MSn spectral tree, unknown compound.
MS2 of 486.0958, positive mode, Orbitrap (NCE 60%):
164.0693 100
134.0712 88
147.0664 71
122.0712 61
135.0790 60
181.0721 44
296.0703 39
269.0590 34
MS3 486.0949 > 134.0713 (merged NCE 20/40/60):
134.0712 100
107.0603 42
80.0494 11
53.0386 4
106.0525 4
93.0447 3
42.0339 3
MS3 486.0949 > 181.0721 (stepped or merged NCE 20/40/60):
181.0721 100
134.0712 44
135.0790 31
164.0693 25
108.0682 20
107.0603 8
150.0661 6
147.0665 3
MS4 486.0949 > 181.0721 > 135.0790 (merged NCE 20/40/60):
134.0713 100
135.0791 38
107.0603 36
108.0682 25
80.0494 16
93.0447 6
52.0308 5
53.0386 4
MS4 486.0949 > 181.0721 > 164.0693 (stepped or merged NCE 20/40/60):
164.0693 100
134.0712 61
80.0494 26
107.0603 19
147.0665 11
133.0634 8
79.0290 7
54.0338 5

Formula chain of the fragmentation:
C20H18Cl2N9O2+ -(C13H10Cl2N6O2)-> C7H8N3+
C20H18Cl2N9O2+ -(C13H9Cl2N5)-> C7H9N4O2+ -(NO2)-> C7H9N3+
C20H18Cl2N9O2+ -(C13H9Cl2N5)-> C7H9N4O2+ -(HO)-> C7H8N4O+
- Precursor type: [M+H]+
- Which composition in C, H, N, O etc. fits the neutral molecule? C20H17Cl2N9O2
- What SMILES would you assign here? Nc1nc(NCCNc2ncc(-n3ccnc3)c(-c3ccc(Cl)cc3Cl)n2)ccc1[N+](=O)[O-]
